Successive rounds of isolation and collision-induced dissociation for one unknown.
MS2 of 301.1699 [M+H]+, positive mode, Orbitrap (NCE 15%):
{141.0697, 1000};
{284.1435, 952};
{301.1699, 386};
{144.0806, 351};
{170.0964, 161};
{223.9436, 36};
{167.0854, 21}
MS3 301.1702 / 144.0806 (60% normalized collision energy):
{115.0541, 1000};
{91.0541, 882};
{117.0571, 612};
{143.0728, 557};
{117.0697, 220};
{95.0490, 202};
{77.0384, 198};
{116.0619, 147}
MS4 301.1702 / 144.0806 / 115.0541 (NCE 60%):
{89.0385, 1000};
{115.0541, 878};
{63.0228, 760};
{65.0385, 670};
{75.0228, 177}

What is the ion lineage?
C21H21N2+, minus C11H11N gives C10H10N+, minus CH3N gives C9H7+
MolecularFormula: C21H20N2
Which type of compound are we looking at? Benzenoids > Naphthalenes
Give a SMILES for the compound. c1ccc2c(CNCCc3c[nH]c4ccccc34)cccc2c1
